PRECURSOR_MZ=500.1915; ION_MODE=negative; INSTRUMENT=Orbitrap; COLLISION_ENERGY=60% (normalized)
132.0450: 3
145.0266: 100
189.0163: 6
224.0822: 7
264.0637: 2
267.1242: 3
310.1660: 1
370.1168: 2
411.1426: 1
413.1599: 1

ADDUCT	[M-H]-
NEUTRAL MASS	501.1988
FORMULA	C25H26F3N5O3
CLASS	Benzene and substituted derivatives / Anilides
SMILES	FC(F)(F)c1ccc(C(=O)Nc2ccc(Cc3nc(N(C)C)c(CC(=O)O)c(N(C)C)n3)cc2)cc1
